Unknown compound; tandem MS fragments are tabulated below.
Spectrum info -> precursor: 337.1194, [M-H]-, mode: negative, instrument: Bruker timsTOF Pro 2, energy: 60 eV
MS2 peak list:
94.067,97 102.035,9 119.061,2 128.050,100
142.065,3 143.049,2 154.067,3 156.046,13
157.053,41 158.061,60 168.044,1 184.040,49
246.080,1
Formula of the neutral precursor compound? C19H18N2O4. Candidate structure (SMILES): Cc1cc(C(=O)Nc2ccc(OCC(=O)O)c3ccccc23)c(C)[nH]1.
